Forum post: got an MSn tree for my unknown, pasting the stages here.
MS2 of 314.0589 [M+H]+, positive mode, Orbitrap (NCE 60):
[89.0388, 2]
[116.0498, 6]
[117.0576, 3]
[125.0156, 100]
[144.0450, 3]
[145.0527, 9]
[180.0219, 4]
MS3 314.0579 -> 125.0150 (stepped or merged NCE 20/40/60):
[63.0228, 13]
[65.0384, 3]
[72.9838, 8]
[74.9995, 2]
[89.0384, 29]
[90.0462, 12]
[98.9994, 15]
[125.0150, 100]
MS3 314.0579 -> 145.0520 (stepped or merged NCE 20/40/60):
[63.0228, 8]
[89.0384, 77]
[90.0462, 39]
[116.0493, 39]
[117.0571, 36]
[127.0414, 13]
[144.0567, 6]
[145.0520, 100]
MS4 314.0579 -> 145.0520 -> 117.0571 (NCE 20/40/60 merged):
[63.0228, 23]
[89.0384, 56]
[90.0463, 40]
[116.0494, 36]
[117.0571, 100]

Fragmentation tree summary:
C17H13ClNO3+ -(C10H7NO3)-> C7H6Cl+
C17H13ClNO3+ -(C8H6ClO2)-> C9H7NO+ -(CO)-> C8H7N+
FORMULA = C17H12ClNO3
SMILES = O=C(OCc1ccc(Cl)cc1)c1cc(=O)[nH]c2ccccc12
